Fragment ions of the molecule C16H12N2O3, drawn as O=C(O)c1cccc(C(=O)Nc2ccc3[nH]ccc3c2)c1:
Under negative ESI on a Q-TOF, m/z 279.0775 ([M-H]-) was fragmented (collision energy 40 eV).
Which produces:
> 30 %: 157.041 [C9H5N2O-]
5–30 %: 130.054 [C8H6N2-]; 235.085
≤ 5 %: 77.039 [C6H5-]; 129.045 [C8H5N2-]
